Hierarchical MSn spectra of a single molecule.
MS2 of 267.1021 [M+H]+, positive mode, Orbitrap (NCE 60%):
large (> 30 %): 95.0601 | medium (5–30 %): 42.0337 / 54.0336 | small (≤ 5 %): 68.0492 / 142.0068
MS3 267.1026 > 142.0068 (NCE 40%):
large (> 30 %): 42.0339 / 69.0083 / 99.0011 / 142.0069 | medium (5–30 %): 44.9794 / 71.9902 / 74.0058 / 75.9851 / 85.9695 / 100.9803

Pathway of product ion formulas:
C10H15N6OS+ -(C6H11N3)-> C4H4N3OS+
{"formula": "C10H14N6OS", "smiles": "Cc1nnc(NC(=O)N(C)Cc2cnn(C)c2)s1"}
